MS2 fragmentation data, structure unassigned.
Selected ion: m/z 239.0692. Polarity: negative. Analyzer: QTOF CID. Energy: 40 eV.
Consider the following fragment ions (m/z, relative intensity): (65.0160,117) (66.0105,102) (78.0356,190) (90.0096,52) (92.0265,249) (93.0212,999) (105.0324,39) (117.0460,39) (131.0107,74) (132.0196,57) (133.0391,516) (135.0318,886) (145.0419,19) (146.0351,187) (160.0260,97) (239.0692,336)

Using [M-H]-, the arithmetic 239.0692 + 1.0073 gives 240.0765 Da for M.
Mass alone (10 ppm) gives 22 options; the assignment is C11H8N6O, error +2.2 ppm, RDBE 11.
Product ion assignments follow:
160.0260 C6H2N5O-, loss of C5H5N
78.0356 C5H4N-, loss of C6H3N5O
Q: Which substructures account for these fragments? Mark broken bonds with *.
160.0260 *C(=O)Nc1ccnc2ncnn12
78.0356 *c1cccnc1
These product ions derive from n1ccc(NC(=O)c2cccnc2)n2ncnc12, molecular formula C11H8N6O.
